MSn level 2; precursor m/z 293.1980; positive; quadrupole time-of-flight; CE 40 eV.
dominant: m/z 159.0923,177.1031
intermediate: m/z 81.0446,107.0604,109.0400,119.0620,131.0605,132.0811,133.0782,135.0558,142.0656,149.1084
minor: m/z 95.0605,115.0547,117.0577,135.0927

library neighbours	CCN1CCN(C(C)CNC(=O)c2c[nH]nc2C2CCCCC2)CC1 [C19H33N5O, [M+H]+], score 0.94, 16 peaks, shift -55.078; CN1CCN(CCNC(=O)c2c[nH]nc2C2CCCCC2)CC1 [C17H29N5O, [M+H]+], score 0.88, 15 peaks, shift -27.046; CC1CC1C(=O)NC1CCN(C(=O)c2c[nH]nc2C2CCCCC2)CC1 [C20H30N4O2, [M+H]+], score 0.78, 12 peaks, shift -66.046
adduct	[M+H]+
candidate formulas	C15H24N4O2 (+2.7 ppm), C14H29ClN2O2 (-3.5 ppm), C15H32OS2 (+4.3 ppm), C8H21FN10O (+8.0 ppm), C12H28N4O2S (-8.8 ppm); 11 CHNOPSFCl formulas within 10 ppm
formula	C15H24N4O2
smiles	CC(C)N(CC(N)=O)C(=O)c1c[nH]nc1C1CCCCC1
